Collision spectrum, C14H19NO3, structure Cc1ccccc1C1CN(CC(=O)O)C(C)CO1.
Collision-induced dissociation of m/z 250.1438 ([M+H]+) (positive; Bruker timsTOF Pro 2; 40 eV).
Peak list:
| Mass | RelativeIntensity % | Ion |
| --- | --- | --- |
| 91.055 | 29 | C7H7+ |
| 105.071 | 38 | C8H9+ |
| 117.071 | 46 | C9H9+ |
| 119.086 | 61 | C9H11+ |
| 130.066 | 38 | C9H8N+ |
| 131.074 | 87 | C9H9N+ |
| 144.082 | 32 | C10H10N+ |
| 146.097 | 100 | C10H12N+ |
CCS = 158.8
